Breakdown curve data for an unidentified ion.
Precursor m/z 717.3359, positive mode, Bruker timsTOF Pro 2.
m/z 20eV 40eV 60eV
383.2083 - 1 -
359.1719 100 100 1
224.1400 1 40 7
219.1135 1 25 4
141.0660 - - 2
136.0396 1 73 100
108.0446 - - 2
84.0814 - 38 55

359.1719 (C18H23N4O4+) rules the low-energy spectrum, and 136.0396 (C7H6NO2+) rules the high-energy one.
{"adduct": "[2M+H]+", "fragments": "359.1719 C18H23N4O4+, 224.1400 C11H18N3O2+, 219.1135 C12H15N2O2+, 136.0396 C7H6NO2+, 84.0814 C5H10N+", "formula": "C18H22N4O4", "smiles": "Cc1nc(O)ccc1C(=O)N1CCCCC1c1nnc(C2CCCO2)o1"}
